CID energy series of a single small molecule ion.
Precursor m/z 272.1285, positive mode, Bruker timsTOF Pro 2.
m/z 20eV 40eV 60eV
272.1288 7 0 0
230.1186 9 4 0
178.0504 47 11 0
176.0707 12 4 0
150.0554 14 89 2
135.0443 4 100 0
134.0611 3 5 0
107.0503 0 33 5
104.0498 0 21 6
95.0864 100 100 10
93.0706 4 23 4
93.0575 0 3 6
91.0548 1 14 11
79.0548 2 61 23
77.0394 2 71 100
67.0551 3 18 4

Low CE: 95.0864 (C7H11+) most intense. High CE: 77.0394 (C6H5+) most intense.
Q: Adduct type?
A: [M+H-CH3OH]+
Q: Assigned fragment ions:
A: 178.0504 C9H8NO3+, 176.0707 C10H10NO2+, 150.0554 C8H8NO2+, 135.0443 C8H7O2+, 107.0503 C7H7O+, 104.0498 C7H6N+, 95.0864 C7H11+, 93.0706 C7H9+
Q: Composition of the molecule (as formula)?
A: C17H21NO4
Q: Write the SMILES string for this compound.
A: COCc1cc(NC(=O)CC2=CCCCC2)cc(C(=O)O)c1
